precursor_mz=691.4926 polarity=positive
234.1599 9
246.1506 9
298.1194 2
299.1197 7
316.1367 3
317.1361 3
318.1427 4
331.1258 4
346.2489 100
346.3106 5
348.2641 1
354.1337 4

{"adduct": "[2M+H]+", "formula": "C20H31N3O2", "fragments": "346.2489 C20H32N3O2+; 246.1506 C15H20NO2+; 234.1599 C13H20N3O+", "groups": "amide, tertiary amine, benzene ring, piperazine", "smiles": "CN1CCN(Cc2cccc(C(=O)NC3CCCOC3(C)C)c2)CC1", "instrument": "Bruker timsTOF Pro 2", "collision_energy": "stepped 20/40/60 eV", "ccs": "260.1"}
